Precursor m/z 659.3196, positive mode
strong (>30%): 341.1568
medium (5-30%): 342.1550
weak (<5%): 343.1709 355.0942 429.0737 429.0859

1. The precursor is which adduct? [2M+Na]+
2. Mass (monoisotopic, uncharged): 318.1656
3. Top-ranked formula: C17H20F2N4
4. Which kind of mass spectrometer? Bruker timsTOF Pro 2
5. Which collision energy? 20 eV
6. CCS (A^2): 231.8
